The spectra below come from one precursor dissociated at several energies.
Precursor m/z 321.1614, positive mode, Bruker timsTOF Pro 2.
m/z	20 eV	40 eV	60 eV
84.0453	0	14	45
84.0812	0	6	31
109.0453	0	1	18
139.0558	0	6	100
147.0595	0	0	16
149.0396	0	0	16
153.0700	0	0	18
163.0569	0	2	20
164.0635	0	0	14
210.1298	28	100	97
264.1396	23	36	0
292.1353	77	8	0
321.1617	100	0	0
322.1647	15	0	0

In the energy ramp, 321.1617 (C17H22FN2O3+) starts as the base peak and 139.0558 (C8H8FO+) ends as it.
{"adduct": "[M+H]+", "formula": "C17H21FN2O3", "smiles": "COc1cccc(C2CCN(C(=O)C3CNC(=O)C3)CC2)c1F", "name": "4-[4-(2-fluoro-3-methoxyphenyl)piperidine-1-carbonyl]pyrrolidin-2-one"}
